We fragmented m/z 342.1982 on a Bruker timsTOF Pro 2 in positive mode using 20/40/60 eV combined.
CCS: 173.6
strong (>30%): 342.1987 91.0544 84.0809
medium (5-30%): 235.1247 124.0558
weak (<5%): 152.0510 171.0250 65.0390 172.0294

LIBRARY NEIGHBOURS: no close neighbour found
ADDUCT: [M+H]+
NEUTRAL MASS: 341.1903
FORMULA: C20H24FN3O
FRAGMENTS: 235.1247 C13H16FN2O+, 91.0544 C7H7+, 84.0809 C5H10N+
DIAGNOSTIC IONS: 91.0544 = benzyl/tropylium, 84.0809 = tetrahydropyridinium (piperidine type)
SMILES: O=C(CCc1cncc(F)c1)N1CCCC(NCc2ccccc2)C1
NAME: 1-[3-(benzylamino)piperidin-1-yl]-3-(5-fluoropyridin-3-yl)propan-1-one
